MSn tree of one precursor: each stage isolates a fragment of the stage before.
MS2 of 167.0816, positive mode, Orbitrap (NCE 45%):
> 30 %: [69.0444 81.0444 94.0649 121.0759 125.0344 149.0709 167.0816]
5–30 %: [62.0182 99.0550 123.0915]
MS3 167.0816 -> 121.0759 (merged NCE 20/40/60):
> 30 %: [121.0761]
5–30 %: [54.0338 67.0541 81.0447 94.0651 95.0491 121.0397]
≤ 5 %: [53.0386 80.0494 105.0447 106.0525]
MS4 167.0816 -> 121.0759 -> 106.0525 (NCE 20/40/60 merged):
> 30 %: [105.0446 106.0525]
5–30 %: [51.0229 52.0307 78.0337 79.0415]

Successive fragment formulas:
C8H11N2O2+ -(CH2O2)-> C7H9N2+ -(CH3)-> C6H6N2+
Note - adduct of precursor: [M+H]+. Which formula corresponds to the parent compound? C8H10N2O2. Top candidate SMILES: O=C(O)c1cnn2c1CCCC2.
